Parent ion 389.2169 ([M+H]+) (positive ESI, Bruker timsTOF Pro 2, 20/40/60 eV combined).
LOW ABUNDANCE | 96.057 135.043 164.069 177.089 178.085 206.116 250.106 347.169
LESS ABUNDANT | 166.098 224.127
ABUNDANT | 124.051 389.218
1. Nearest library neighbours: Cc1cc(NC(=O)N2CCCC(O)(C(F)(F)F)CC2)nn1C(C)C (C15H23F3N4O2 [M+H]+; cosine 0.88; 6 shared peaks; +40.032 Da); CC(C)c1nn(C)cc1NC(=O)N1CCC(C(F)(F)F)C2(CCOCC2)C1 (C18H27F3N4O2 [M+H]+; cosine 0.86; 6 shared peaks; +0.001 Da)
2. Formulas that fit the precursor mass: C20H31ClF2N2O (+0.8 ppm), C13H33FN6O2S2 (+1.5 ppm), C18H27F3N4O2 (+2.6 ppm), C10H29FN10O3S (-8.4 ppm), C18H33FN4S2 (-8.9 ppm); 70 CHNOPSFCl formulas within 10 ppm
3. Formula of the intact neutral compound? C18H27F3N4O2
4. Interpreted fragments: 224.127 C10H17F3NO+, 178.085 C10H12NO2+
5. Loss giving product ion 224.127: C8H11N3O
6. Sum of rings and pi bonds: 6
7. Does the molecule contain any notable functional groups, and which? urea; piperidine; pyrazole; trifluoromethyl
8. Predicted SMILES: Cc1cc(NC(=O)N2CCC(C(F)(F)F)C3(CCOCC3)C2)nn1C(C)C
